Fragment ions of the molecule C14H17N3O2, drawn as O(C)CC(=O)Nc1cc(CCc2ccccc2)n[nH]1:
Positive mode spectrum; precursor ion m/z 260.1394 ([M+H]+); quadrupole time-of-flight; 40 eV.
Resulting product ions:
MAJOR, over 30%: 91.0543 [C7H7+], 105.0702 [C8H9+], 109.0638, 122.0712 [C6H8N3+], 200.1190 [C12H14N3+]. MODERATE, 5 to 30%: 77.0383 [C6H5+], 79.0542 [C6H7+], 82.0529 [C4H6N2+], 95.0607 [C5H7N2+], 96.0556 [C4H6N3+], 103.0546 [C8H7+], 108.0559 [C5H6N3+], 111.0793, 117.0700, 130.0655, 137.0591, 156.0812 [C11H10N+], 171.0914 [C11H11N2+], 183.0911, 188.1182 [C11H14N3+].
CCS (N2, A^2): 161.1
